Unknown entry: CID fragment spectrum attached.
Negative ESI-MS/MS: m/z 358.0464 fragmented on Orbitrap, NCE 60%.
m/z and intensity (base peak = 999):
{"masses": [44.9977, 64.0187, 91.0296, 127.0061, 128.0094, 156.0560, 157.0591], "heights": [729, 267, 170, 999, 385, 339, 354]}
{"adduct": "[M+Cl]-", "neutral_mass": "323.0769", "precursor_ion": "C16H12ClF3NO3-", "fragments": "127.0061 C8HNO-; 44.9977 CHO2-", "formula": "C16H12F3NO3", "rdbe": "10", "groups": "amide, benzene ring, trifluoromethyl", "smiles": "O=C(NCc1cccc(C(F)(F)F)c1)c1ccc2c(c1)OCO2"}
